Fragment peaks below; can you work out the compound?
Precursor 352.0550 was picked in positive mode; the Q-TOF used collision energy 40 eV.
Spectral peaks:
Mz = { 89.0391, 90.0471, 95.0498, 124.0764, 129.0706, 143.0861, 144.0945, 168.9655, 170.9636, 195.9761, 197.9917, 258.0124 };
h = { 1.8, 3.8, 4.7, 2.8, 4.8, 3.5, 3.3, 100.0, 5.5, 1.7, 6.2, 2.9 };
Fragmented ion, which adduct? [M+H]+. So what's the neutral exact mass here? 351.0470. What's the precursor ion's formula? C16H19BrNO3+. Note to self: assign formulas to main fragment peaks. 197.9917 C8H9BrN+; 168.9655 C7H6Br+; 95.0498 C6H7O+; 90.0471 C7H6+. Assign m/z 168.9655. C7H6Br+. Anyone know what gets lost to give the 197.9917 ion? C8H10O3. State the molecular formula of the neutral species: C16H18BrNO3. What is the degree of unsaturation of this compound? 8. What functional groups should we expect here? carboxylic acid, amide, benzene ring, aryl bromide. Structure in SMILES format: O=C(O)CCN(Cc1cccc(Br)c1)C(=O)C1CC12CC2.
